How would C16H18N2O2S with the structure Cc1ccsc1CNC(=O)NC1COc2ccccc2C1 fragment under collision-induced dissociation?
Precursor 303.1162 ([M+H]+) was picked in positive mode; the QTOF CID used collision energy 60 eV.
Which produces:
- 77.0398  14 C6H5+
- 79.0556  4 C6H7+
- 85.0112  3 C4H5S+
- 105.0709  13 C8H9+
- 111.0270  100 C6H7S+
- 133.0641  2 C9H9O+
Ion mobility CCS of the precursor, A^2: 247.4
